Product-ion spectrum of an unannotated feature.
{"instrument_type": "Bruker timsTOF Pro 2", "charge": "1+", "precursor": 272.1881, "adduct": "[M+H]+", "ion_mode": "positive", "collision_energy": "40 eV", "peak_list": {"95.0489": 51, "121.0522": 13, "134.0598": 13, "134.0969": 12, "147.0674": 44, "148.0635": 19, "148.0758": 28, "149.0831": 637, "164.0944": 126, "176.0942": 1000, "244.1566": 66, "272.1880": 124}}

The [M+H]+ assignment implies a neutral mass of 272.1881 - 1.0073 = 271.1808 Da.
Entry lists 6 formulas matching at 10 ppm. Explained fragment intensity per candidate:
C12H22FN5O -0.1 ppm, 7%
C14H26ClN3 -2.6 ppm, 5%
C15H21N5 +4.2 ppm, 100%
C12H25N5S -8.3 ppm, 3%
C14H25NO4 +9.1 ppm, 58%
With C15H21N5, the peak at m/z 164.0944 becomes C7H10N5+; with C14H25NO4 it stays unassigned.
Given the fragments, C15H21N5 is the most plausible formula (+4.2 ppm; RDBE 8).
Product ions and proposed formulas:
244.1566 C13H18N5+, loss of ethylene (C2H4)
176.0942 C8H10N5+, loss of C7H12
164.0944 C7H10N5+, loss of C8H12
149.0831 C7H9N4+, loss of C8H13N
147.0674 C7H7N4+, loss of C8H15N
Fragment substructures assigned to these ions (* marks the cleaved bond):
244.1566 *c1nnc2ccc(NCCC3=CCCCC3)nn12
176.0942 *CNc1ccc2nnc(CC)n2n1
164.0944 *Nc1ccc2nnc(CC)n2n1
149.0831 *c1ccc2nnc(CC)n2n1
Output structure CCc1nnc2ccc(NCCC3=CCCCC3)nn12, formula C15H21N5.
